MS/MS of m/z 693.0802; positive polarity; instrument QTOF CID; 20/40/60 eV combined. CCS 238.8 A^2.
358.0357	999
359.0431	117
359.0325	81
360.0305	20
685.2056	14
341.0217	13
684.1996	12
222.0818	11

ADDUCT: [2M+Na]+
FORMULA: C15H13NO6S
